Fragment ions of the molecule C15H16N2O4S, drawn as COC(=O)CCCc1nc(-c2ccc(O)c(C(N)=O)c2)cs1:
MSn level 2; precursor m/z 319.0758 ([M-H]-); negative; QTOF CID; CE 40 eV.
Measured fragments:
idx,Ion m/z,I(rel)
1,149.006,999
2,174.002,800
3,147.999,367
4,301.066,257
5,276.068,201
6,172.994,112
7,192.012,99
8,190.034,88
